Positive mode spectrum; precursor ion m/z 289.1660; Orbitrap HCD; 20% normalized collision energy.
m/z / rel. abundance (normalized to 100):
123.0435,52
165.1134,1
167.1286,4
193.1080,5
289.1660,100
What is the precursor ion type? [M+H]+
Neutral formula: C15H20N4O2
Structural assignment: c1(N2CCN(C(=O)c3cc(C)oc3C)CC2)nccn1C
